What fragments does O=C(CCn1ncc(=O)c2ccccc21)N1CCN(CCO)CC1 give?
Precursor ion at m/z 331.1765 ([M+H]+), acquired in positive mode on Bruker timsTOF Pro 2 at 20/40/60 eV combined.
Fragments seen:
70.064 (5, C4H8N+), 84.067 (6, C4H8N2+), 105.032 (6), 113.072 (15, C5H9N2O+), 129.104 (6, C6H13N2O+), 131.119 (11, C6H15N2O+), 132.044 (91), 147.056 (25, C8H7N2O+), 154.111 (10, C8H14N2O+), 155.120 (8, C8H15N2O+), 157.099 (13, C7H13N2O2+), 159.056 (61, C9H7N2O+), 185.130 (66, C9H17N2O2+), 201.067 (100, C11H9N2O2+), 331.179 (50, C17H23N4O3+)
Collision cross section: 170.9
